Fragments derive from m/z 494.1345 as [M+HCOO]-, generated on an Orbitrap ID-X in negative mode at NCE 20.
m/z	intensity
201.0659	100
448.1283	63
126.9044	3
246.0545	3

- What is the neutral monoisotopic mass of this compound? 449.1363
- Suggest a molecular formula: C22H19F4N3O3
- Best-matching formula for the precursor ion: C23H20F4N3O5-
- Candidate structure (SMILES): COc1ccc(-c2ccc(=O)n(CCCC(=O)Nc3ccc(F)c(C(F)(F)F)c3)n2)cc1
